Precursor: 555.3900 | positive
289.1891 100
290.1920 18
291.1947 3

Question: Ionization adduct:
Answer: [2M+Na]+
Question: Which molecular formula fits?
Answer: C15H26N2O2
Question: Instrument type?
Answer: Bruker timsTOF Pro 2
Question: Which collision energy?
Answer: 20/40/60 eV combined
Question: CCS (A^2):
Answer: 259.1
